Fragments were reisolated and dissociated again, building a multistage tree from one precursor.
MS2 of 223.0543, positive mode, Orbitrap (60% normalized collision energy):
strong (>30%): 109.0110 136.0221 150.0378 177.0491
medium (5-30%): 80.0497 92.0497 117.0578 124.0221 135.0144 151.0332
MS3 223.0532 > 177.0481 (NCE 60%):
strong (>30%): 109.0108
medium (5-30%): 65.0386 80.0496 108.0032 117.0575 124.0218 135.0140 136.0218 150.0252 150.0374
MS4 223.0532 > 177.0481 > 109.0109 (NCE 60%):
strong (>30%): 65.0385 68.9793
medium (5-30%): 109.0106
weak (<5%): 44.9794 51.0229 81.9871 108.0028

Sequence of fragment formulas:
C10H11N2O2S+ -(CH2O2)-> C9H9N2S+
ADDUCT: [M+H]+
FORMULA: C10H10N2O2S
SMILES: c1(C)nc(-c2cc(C(=O)O)n(C)c2)cs1
